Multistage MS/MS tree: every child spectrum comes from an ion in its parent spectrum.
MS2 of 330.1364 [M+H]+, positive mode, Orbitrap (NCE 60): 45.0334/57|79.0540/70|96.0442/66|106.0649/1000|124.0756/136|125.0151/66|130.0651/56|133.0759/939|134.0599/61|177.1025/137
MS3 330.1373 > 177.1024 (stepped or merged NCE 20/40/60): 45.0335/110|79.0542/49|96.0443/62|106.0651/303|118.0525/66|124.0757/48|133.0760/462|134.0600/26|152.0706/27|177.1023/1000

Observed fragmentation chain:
C18H21ClN3O+ -(C8H8ClN)-> C10H13N2O+
FORMULA: C18H20ClN3O
SMILES: CCc1cccnc1C(=O)N1CCNCC1c1cccc(Cl)c1
